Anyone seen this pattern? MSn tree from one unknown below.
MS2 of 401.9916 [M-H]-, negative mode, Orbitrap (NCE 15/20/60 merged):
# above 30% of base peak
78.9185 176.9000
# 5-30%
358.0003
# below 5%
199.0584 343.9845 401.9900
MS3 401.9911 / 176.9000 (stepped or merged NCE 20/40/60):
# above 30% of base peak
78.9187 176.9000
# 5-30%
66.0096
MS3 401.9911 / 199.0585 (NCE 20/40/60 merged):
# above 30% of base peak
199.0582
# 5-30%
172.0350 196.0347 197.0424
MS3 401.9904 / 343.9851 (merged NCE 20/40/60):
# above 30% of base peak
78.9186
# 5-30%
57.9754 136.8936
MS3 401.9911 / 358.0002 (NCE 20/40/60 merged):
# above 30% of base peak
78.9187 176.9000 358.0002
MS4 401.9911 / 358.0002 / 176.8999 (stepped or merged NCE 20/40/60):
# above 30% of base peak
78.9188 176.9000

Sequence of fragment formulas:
C17H13BrN3O2S-, minus C15H13O2 gives C2BrN3S-
C17H13BrN3O2S-, minus C2H2O2 gives C15H11BrN3S-
C17H13BrN3O2S-, minus CO2 gives C16H13BrN3S-, minus C14H13 gives C2BrN3S-
{"formula": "C17H14BrN3O2S", "class": "Organoheterocyclic compounds > Azoles > Triazoles", "name": "Lesinurad", "smiles": "O=C(O)CSc1nnc(Br)n1-c1ccc(C2CC2)c2ccccc12"}
